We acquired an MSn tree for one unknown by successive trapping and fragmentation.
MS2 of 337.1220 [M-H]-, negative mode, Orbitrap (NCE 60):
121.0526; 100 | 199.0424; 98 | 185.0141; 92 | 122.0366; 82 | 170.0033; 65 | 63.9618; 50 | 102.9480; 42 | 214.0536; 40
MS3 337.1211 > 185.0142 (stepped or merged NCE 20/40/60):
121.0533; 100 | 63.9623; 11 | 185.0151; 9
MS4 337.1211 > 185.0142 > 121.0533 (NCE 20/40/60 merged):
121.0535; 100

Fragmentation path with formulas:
C16H21N2O4S- -(C9H14NO)-> C7H7NO3S- -(O2S)-> C7H7NO-
MolecularFormula:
C16H22N2O4S
SMILES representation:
CCOc1ccc(S(=O)(=O)NCC(O)c2cccn2C)cc1C
